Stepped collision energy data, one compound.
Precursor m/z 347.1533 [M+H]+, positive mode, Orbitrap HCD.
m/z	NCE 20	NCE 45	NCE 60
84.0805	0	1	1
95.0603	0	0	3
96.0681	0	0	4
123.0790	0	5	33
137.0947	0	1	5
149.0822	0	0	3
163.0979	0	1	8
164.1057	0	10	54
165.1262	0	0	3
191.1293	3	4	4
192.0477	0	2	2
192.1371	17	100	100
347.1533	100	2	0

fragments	164.1057 C8H12N4+, 123.0790 C6H9N3+
formula	C17H22N4O2S
smiles	N(c1c(C)nc(N2CCCC2)nc1C)S(=O)(=O)c1ccc(C)cc1
